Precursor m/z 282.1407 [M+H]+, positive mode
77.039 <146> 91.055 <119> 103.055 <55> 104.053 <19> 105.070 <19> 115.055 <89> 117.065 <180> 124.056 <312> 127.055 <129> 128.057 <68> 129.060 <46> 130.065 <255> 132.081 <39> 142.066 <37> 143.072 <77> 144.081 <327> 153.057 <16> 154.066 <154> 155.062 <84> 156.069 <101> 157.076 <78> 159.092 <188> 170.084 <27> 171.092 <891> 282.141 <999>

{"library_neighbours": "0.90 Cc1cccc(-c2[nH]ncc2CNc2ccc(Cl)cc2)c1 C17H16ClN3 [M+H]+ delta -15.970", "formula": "C17H16FN3", "fragments": "171.092 C11H11N2+, 159.092 C10H11N2+, 154.066 C11H8N+, 124.056 C7H7FN+, 77.039 C6H5+", "smiles": "Cc1ccc(-c2n[nH]cc2CNc2ccccc2F)cc1", "name": "2-fluoro-N-{[3-(4-methylphenyl)-1H-pyrazol-4-yl]methyl}aniline", "instrument": "Bruker timsTOF Pro 2", "collision_energy": "stepped 20/40/60 eV", "ccs": "170.6"}
